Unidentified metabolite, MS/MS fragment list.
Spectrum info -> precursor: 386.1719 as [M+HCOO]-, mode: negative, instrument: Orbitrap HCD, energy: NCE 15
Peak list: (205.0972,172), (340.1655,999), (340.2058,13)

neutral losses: CH2O2 (formic acid from the adduct) to 340.1655
formula: C19H23N3O3
smiles: CC(=O)c1cccc(NC(=O)Cn2c(C)nc(C(C)(C)C)cc2=O)c1
